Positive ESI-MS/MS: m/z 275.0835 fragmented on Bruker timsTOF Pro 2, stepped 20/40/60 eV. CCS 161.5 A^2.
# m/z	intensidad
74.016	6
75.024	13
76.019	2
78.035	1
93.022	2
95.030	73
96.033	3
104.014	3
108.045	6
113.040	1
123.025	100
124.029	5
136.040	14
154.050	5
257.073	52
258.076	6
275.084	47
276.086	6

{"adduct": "[M+H]+", "formula": "C14H11FN2O3", "fragments": "257.073 C14H10FN2O2+; 123.025 C7H4FO+; 95.030 C6H4F+", "smiles": "COC(=O)c1ccnc(NC(=O)c2ccc(F)cc2)c1"}
